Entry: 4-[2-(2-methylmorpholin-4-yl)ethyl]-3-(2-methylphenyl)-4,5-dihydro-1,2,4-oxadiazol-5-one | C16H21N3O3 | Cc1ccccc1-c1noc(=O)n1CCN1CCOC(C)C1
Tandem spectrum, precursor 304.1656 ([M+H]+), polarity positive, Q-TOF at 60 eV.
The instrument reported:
65.0390	10	C5H5+
68.0493	8	C4H6N+
70.0653	42	C4H8N+
72.0801	6	C4H10N+
77.0393	7	C6H5+
82.0653	26	C5H8N+
83.0603	6
84.0806	19	C5H10N+
89.0388	78	C7H5+
91.0545	82	C7H7+
98.0601	18	C5H8NO+
98.0969	29	C6H12N+
113.0842	13	C6H11NO+
116.0501	100
118.0652	13
128.1075	47	C7H14NO+
Ion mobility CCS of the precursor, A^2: 171.9
